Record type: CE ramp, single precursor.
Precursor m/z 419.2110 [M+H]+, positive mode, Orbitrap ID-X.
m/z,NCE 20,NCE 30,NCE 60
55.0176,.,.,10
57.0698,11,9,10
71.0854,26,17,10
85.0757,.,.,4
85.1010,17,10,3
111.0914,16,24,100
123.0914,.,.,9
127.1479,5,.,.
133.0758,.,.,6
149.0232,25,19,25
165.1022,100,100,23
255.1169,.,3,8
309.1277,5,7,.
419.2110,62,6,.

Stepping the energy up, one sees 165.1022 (C9H13N2O+) lose its lead to 111.0914 (C6H11N2+).
1. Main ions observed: 165.1022 C9H13N2O+; 111.0914 C6H11N2+
2. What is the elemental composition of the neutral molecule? C21H30N4O3S
3. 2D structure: Cc1ccc(S(=O)(=O)N2CCN(C(=O)CCn3nc(C)c(C)c3C)CC2)cc1C
